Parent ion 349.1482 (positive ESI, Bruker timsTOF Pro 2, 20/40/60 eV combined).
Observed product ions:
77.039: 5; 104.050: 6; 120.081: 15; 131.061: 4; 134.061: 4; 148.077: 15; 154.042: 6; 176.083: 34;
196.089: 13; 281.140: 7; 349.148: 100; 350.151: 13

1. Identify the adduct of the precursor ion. [M+H]+
2. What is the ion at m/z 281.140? C16H17N4O+
3. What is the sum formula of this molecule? C17H18F2N4O2
4. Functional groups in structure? amide, aniline nitrogen, benzene ring, pyrrolidine
5. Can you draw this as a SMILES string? Cc1cccc(OC(F)F)c1NC(=O)c1ccc(N2CCCC2)nn1
